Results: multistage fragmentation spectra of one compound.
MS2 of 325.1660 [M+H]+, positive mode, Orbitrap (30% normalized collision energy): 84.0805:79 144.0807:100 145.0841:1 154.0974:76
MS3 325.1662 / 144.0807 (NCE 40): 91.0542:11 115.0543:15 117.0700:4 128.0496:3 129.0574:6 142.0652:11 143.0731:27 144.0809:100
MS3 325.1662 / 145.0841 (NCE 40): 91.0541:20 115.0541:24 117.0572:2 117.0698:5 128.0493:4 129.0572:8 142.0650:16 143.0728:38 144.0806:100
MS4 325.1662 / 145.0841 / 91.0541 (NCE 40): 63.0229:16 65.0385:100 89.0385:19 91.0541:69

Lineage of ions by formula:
C18H21N4O2+, minus C8H11N3O2 gives C10H10N+
FORMULA	C18H20N4O2
SMILES	c1(C)cccc2c(CC(=O)N3CCCCC3c3ncon3)c[nH]c12
NAME	2-(7-methyl-1H-indol-3-yl)-1-[2-(1,2,4-oxadiazol-3-yl)piperidin-1-yl]ethan-1-one
